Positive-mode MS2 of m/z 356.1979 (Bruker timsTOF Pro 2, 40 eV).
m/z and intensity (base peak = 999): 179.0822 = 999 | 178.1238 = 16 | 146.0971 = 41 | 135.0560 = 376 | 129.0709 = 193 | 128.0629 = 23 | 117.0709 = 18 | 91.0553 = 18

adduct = [M+H]+
neutral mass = 355.1896
precursor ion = C20H26N3O3+
fragments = 179.0822 C9H11N2O2+, 135.0560 C7H7N2O+, 129.0709 C10H9+
formula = C20H25N3O3
groups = amide; methoxy; benzene ring; pyrazole
smiles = C1N(C(=O)c2n[nH]c3c2CC(C)OC3C)CC1(COC)c1ccccc1
